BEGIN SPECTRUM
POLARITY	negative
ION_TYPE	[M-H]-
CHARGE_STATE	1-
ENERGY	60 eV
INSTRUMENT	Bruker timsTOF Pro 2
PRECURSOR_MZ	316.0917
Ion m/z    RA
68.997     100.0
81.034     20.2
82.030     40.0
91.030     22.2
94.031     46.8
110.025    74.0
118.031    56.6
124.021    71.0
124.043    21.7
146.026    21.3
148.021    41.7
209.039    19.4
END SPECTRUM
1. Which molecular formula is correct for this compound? C13H14F3N3O3
2. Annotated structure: O=C(NC1CCN(CC(F)(F)F)C1=O)c1conc1C1CC1
